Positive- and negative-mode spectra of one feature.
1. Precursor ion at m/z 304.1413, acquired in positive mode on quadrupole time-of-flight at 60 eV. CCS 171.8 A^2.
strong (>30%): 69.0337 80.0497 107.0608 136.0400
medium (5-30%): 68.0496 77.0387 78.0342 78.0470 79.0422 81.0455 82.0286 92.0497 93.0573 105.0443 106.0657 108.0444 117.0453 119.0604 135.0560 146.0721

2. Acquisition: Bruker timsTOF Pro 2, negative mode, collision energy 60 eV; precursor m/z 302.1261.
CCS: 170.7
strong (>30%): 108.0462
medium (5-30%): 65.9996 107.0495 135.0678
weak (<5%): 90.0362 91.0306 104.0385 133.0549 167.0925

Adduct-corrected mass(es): 303.1340 from 304.1413 as [M+H]+; 303.1334 from 302.1261 as [M-H]-.
Best-fit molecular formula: C14H17N5O3. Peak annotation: from the [M+H]+ precursor, 136.0400 C7H6NO2+, 107.0608 C6H7N2+, 92.0497 C6H6N+, 80.0497 C5H6N+, 69.0337 C4H5O+. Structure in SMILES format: COC1CN(C(=O)c2cc(C3CC3)on2)CC1c1c[nH]nn1.
